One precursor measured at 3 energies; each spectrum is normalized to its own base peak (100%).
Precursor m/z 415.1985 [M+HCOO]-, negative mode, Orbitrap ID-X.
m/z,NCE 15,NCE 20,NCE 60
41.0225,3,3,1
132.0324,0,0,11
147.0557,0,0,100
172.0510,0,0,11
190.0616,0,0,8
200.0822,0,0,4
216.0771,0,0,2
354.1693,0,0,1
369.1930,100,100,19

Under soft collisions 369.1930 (C20H25N4O3-) leads; under hard collisions 147.0557 (C8H7N2O-) leads.
What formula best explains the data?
C20H26N4O3
SMILES:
Cn1c(=O)[nH]c2ccc(C(=O)NC3CCN(C(=O)C4CCCCC4)C3)cc21
